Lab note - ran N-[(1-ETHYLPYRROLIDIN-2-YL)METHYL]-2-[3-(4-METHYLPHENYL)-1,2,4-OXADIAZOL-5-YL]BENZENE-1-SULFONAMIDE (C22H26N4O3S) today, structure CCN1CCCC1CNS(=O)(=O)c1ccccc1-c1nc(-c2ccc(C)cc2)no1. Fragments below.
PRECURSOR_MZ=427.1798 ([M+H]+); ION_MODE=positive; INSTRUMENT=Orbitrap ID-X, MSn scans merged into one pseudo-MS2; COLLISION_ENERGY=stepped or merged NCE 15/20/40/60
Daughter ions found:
TALL (> 30 %): 427.1796, 112.1118 | MEDIUM (5–30 %): 84.0805, 295.1112, 58.0649, 131.0601, 98.0961 | SHORT (≤ 5 %): 56.0493, 67.0539, 110.0962, 55.0540
